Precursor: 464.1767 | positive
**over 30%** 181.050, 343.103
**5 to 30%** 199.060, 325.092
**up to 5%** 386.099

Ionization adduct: [M+NH4]+. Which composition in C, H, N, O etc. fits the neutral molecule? C19H26O12. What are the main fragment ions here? 343.103 C15H19O9+, 325.092 C15H17O8+, 199.060 C9H11O5+, 181.050 C9H9O4+. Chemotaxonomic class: Tannins / Hydrolyzable tannins. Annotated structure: COc1cc(C(=O)OCC2OC(OC(C)(C)C(=O)O)C(O)C(O)C2O)cc(OC)c1O. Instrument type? Orbitrap ID-X. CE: NCE 15.
